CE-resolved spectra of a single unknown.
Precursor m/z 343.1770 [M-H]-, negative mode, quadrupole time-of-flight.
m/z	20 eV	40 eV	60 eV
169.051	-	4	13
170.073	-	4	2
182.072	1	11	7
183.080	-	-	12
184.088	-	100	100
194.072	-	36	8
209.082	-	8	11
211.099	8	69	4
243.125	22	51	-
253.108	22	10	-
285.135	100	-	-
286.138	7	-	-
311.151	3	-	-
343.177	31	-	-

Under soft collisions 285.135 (C15H17N4O2-) leads; under hard collisions 184.088 (C11H10N3-) leads.
FRAGMENTS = 285.135 C15H17N4O2-, 253.108 C14H13N4O-, 243.125 C13H15N4O-, 211.099 C12H11N4-, 209.082 C12H9N4-, 194.072 C12H8N3-, 184.088 C11H10N3-, 182.072 C11H8N3-
FORMULA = C18H24N4O3
SMILES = COC1CC(c2nc(-c3cccnc3)c[nH]2)N(C(=O)CC(C)(C)O)C1
